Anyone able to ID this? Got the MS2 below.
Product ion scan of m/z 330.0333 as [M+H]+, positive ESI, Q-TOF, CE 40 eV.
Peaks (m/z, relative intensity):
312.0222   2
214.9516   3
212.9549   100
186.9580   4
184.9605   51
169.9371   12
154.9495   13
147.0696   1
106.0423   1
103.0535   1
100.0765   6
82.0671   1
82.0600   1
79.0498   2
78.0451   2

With [M+H]+ as the ion type, we get M = 330.0333 - 1.0073 = 329.0260.
Allowing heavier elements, C13H16BrNO4 fits at -0.7 ppm (RDBE 6).
Explaining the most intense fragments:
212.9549 C8H6BrO2+, loss of C5H11NO2
184.9605 C7H6BrO+, loss of C6H11NO3
169.9371 C6H3BrO+, loss of C7H14NO3
154.9495 C6H4Br+, loss of C7H13NO4
100.0765 C5H10NO+, loss of C8H7BrO3
Substructures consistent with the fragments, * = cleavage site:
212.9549 *C(=O)c1cc(Br)cc(OC)c1
184.9605 *c1cc(Br)cc(OC)c1
169.9371 *Oc1cc(*)cc(Br)c1
154.9495 *c1cc(*)cc(Br)c1
The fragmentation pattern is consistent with COc1cc(Br)cc(C(=O)N2CC(O)CC2CO)c1, formula C13H16BrNO4.
